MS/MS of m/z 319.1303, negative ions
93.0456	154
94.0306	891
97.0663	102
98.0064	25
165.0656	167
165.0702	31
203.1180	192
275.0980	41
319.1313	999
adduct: [M-H]-
neutral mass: 320.1372
candidate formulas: C16H20N2O5 (+1.1 ppm), C17H16N6O (-3.1 ppm), C11H20F4N2O4 (+5.2 ppm), C16H20F4O2 (-7.4 ppm), C13H24N2O5S (-9.4 ppm); 46 CHNOPSFCl formulas within 10 ppm
formula: C16H20N2O5
smiles: n1cccc(OC(C)C(=O)N2CC3COCCC3(C(=O)O)C2)c1
instrument: Bruker timsTOF Pro 2
collision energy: stepped 20/40/60 eV
ccs: 176.1
